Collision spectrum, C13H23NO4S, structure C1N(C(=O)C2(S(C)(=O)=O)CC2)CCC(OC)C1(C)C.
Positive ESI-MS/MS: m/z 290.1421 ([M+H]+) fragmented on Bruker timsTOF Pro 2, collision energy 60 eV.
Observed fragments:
147.0111 39
110.0970 6
108.0813 5
96.0813 75
95.0860 16
94.0655 9
93.0701 8
85.0285 18
80.0494 11
79.0539 7
78.9849 100
77.0383 7
69.0332 15
68.0259 18
67.0545 16
62.9903 30
CCS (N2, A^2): 161.8
